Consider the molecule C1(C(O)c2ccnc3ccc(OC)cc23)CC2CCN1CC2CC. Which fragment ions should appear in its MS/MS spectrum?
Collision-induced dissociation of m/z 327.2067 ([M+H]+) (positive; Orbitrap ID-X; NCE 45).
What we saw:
# dominant (above 30% of base peak)
55.0540 / 160.0753 / 172.0756 / 184.0754 / 186.0911 / 198.0911 / 227.1177 / 309.1962 / 327.2067
# intermediate (5-30%)
83.0852 / 84.0804 / 110.0962 / 136.1118 / 168.1378 / 253.1329 / 281.1645
